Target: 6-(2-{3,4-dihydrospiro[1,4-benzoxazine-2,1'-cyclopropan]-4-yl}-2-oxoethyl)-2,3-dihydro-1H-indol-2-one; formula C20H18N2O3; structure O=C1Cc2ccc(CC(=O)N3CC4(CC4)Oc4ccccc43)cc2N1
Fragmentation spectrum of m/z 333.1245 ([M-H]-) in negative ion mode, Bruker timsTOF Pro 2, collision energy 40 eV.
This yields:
> 30 %: 144.0456 [C9H6NO-] 145.0535 [C9H7NO-] 160.0771 [C10H10NO-] 172.0405 [C10H6NO2-] 333.1248 [C20H17N2O3-]
5–30 %: 118.0305 [C7H4NO-] 132.0462 [C8H6NO-] 132.0818 [C9H10N-] 146.0612 [C9H8NO-]
≤ 5 %: 107.0382 [C6H5NO-] 108.0450 [C6H6NO-] 130.0665 [C9H8N-] 134.0255 [C7H4NO2-] 158.0618 [C10H8NO-]
CCS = 182.0
